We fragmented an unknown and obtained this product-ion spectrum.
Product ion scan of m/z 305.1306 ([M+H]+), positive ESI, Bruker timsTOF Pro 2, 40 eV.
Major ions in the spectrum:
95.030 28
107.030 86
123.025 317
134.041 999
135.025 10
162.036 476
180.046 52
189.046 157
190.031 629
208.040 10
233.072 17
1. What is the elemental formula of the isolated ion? C16H18FN2O3+
2. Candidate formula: C16H17FN2O3
3. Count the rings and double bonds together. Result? 9
4. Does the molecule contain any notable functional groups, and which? amide; benzene ring; morpholine; aryl fluoride
5. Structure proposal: CC1OCCN(C(=O)c2ncoc2-c2ccc(F)cc2)C1C
